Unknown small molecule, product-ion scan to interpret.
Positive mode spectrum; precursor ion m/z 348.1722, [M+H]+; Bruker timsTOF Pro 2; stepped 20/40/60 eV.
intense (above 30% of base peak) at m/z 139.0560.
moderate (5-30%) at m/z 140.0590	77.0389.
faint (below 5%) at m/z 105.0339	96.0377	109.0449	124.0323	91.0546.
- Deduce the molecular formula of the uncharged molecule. C18H22FN3O3
- What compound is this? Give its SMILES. COc1ccc(CN2CCN(C(=O)c3c(C)noc3C)CC2)cc1F
